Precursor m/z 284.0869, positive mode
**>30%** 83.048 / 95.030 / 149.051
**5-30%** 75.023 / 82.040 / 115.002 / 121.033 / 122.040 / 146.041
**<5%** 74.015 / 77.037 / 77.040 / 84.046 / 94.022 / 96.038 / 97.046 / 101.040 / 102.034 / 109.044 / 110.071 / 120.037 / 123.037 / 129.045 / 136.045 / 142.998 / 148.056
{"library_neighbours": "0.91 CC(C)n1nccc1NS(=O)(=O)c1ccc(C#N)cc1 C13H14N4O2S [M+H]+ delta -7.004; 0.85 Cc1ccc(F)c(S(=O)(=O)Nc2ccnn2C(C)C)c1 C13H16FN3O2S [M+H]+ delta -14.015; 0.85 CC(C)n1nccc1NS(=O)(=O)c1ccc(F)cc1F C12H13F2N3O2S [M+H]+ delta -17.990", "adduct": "[M+H]+", "formula": "C12H14FN3O2S", "fragments": "115.002 C5H4FS+; 95.030 C6H4F+; 82.040 C3H4N3+", "groups": "sulfonamide; benzene ring; pyrazole; aryl fluoride", "smiles": "CC(C)n1nccc1NS(=O)(=O)c1cccc(F)c1", "instrument": "Bruker timsTOF Pro 2", "collision_energy": "60 eV", "ccs": "160.6"}
